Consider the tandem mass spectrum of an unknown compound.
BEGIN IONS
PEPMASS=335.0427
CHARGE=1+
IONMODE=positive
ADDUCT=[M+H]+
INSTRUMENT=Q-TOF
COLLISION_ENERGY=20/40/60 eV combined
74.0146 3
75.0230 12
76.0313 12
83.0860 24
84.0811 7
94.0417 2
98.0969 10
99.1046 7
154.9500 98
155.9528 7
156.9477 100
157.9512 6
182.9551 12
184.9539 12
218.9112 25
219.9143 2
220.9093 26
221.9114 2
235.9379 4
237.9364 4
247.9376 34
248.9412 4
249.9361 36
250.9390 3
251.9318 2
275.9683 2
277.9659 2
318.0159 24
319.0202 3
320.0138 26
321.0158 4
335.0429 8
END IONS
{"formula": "C12H19BrN2O2S", "groups": "primary amine, sulfonamide, benzene ring, aryl bromide", "smiles": "CCC(N)(CC)CNS(=O)(=O)c1ccccc1Br", "name": "N-(2-amino-2-ethylbutyl)-2-bromobenzene-1-sulfonamide"}
